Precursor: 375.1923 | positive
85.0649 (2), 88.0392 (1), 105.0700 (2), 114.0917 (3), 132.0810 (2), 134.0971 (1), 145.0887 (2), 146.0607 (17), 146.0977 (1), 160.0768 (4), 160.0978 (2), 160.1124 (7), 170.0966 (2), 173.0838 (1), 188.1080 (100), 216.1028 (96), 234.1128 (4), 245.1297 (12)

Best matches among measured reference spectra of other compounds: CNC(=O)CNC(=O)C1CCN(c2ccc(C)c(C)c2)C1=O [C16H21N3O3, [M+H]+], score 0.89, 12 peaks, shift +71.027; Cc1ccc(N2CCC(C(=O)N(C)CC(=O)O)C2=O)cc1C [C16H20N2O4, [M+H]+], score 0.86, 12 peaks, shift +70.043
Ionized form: [M+H]+
Which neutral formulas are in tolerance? C11H28FN6O5P (+2.0 ppm), C20H26N2O5 (+2.3 ppm), C17H30ClF3O3 (+3.9 ppm), C10H28Cl2N10O (+6.8 ppm), C12H27FN4O8 (+10.0 ppm); 73 CHNOPSFCl formulas within 10 ppm
Elemental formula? C20H26N2O5
Determine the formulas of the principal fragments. 245.1297 C14H17N2O2+, 216.1028 C13H14NO2+, 188.1080 C12H14NO+, 160.1124 C11H14N+, 160.0768 C10H10NO+, 146.0607 C9H8NO+, 114.0917 C6H12NO+
Top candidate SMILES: c1(C)cc(N2CCC(C(=O)N(CC(=O)O)C3CCOCC3)C2=O)ccc1C
Which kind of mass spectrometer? Bruker timsTOF Pro 2
Collision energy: 40 eV
Collision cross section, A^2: 193.5
